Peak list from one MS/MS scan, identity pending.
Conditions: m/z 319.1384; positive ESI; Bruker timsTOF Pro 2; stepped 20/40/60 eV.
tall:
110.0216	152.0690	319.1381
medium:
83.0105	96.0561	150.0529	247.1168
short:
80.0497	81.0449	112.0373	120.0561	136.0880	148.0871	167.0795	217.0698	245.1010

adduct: [M+H]+
formula: C13H17F3N4O2
smiles: CCOC(=O)c1nccc(NC2CCN(CC(F)(F)F)C2)n1
